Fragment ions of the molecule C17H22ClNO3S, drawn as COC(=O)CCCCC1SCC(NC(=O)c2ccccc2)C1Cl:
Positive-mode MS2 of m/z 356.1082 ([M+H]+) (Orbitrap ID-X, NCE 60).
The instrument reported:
DOMINANT (>30%): m/z 105.033 [C7H5O+]
INTERMEDIATE (5-30%): m/z 77.038 [C6H5+] 95.049 [C6H7O+] 123.026 [C7H7S+]
MINOR (<5%): m/z 53.038 [C4H5+] 79.054 [C6H7+] 97.010 [C5H5S+] 122.060 [C7H8NO+]
